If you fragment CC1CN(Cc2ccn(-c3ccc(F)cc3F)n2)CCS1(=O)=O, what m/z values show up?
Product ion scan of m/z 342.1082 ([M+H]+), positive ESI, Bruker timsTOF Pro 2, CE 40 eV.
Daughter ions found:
m/z 140.0315 (4), m/z 146.0410 (2), m/z 153.0392 (10), m/z 164.0333 (2), m/z 166.0471 (12), m/z 173.0518 (3), m/z 193.0582 (100) C10H7F2N2+
